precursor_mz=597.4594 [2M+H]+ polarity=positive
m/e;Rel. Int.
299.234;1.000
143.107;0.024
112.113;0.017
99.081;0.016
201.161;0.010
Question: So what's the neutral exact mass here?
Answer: 298.2256
Question: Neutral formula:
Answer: C16H30N2O3
Question: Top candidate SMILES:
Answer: CC(OCC1CCCCO1)C(=O)N1CCCC(C(C)N)C1
Question: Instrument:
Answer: Bruker timsTOF Pro 2
Question: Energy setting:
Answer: stepped 20/40/60 eV
Question: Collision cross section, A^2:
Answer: 248.8
